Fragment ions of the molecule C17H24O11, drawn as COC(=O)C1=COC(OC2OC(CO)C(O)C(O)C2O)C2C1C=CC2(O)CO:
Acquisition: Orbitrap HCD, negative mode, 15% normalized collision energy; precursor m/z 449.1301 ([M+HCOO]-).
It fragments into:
strong (>30%): 241.0707 403.1237
weak (<5%): 44.9976 127.0395 223.0601 449.1292
